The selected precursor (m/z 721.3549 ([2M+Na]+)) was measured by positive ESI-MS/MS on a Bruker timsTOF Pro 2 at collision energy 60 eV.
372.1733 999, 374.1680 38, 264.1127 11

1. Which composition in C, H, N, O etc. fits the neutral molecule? C18H27N3O2S
